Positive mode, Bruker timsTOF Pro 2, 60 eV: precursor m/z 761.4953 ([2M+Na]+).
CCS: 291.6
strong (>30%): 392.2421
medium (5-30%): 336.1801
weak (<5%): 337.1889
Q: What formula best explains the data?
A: C21H31N5O
Q: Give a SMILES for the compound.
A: CC(C)(C)n1cnc(C(=O)N2CCN(Cc3ccc(C(C)C)cc3)CC2)n1
